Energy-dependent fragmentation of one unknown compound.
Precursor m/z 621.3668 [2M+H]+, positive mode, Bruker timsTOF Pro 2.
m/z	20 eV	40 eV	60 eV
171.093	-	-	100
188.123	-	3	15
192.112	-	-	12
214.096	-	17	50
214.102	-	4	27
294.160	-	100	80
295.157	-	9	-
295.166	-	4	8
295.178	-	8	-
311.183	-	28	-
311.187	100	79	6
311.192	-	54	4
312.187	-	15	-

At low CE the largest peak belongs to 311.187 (C18H23N4O+); by high CE, 171.093 (C11H11N2+) is largest.
Major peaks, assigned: 311.187 C18H23N4O+, 294.160 C18H20N3O+, 171.093 C11H11N2+
Assigned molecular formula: C18H22N4O
Known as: rac-(1R,2R,4S,5S)-4-amino-N-[2-(1-phenyl-1H-pyrazol-5-yl)ethyl]bicyclo[3.1.0]hexane-2-carboxamide
Structure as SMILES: NC1CC(C(=O)NCCc2ccnn2-c2ccccc2)C2CC12
